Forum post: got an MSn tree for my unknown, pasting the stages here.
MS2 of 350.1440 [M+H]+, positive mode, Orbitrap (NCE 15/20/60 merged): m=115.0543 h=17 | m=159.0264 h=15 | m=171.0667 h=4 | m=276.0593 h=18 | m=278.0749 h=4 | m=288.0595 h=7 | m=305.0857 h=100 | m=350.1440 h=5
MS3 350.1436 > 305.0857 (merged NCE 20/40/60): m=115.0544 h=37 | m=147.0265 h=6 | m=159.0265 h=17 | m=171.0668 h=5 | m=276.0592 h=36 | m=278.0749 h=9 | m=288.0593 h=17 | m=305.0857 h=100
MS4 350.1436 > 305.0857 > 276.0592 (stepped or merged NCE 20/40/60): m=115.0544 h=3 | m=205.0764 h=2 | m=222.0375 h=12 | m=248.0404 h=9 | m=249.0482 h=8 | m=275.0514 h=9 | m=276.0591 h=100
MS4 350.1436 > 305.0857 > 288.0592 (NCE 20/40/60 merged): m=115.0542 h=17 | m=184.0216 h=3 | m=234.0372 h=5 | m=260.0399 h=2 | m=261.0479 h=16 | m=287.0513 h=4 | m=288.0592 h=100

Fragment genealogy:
C19H20N5S+ -(C2H7N)-> C17H13N4S+ -(CH3N)-> C16H10N3S+
C19H20N5S+ -(C2H7N)-> C17H13N4S+ -(H3N)-> C17H10N3S+
Determine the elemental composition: C19H19N5S
Structure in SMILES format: CN(C)C(CNc1ncnc2cnccc12)c1csc2ccccc12
